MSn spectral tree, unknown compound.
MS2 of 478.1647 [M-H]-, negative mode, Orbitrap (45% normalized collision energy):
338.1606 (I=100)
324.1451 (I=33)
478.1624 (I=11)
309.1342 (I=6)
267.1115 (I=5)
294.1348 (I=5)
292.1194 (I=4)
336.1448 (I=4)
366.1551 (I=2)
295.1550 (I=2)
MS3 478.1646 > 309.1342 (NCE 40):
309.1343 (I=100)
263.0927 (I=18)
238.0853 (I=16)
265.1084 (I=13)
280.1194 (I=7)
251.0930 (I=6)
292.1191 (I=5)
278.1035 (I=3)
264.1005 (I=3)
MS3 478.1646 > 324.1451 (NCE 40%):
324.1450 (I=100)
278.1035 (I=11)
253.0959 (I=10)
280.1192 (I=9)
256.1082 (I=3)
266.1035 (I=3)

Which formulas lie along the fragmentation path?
C25H25ClN5O3- -(C8H8ClNO)-> C17H17N4O2-
C25H25ClN5O3- -(C8H7ClO)-> C17H18N5O2-
Formula: C25H26ClN5O3
Smiles: Cc1cc(N2CCOCC2)cc2[nH]c(-c3c(NCC(O)c4cccc(Cl)c4)cc[nH]c3=O)nc12
